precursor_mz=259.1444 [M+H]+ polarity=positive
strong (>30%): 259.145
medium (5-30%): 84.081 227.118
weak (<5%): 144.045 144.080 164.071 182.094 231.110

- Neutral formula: C15H18N2O2
- NEUTRAL_LOSSES: CH4O (methanol) to 227.118
- Key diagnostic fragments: 84.081 = tetrahydropyridinium (piperidine type)
- Propose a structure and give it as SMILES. COC(=O)c1ccc2[nH]cc(C3CCNCC3)c2c1
- Instrument: Bruker timsTOF Pro 2
- Energy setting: 20/40/60 eV combined
- Collision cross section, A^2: 165.0
